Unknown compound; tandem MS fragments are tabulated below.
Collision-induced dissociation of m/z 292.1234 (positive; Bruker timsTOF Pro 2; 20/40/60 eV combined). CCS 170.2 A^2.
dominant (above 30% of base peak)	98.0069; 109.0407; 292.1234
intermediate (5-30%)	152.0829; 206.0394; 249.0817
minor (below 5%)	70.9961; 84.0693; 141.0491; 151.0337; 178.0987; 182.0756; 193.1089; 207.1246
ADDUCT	[M+H]+
FORMULA	C13H17N5OS
SMILES	Cn1nccc1C(=O)N1CCN(Cc2cscn2)CC1
NAME	1-(1-methyl-1H-pyrazole-5-carbonyl)-4-[(1,3-thiazol-4-yl)methyl]piperazine
